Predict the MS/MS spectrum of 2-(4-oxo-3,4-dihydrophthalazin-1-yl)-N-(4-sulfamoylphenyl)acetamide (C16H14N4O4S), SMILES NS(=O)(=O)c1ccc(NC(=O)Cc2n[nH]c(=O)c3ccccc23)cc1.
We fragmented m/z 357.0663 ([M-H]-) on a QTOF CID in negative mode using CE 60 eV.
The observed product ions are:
- strong: 102.0353 [C7H4N-] / 133.0405 / 197.0019 [C7H5N2O3S-]
- medium: 65.9995 / 77.0401 [C6H5-] / 92.0520 [C6H6N-] / 106.0301 / 131.0362 / 132.0455 [C8H6NO-] / 133.0441 / 159.0601 / 197.0073
CCS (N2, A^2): 186.2
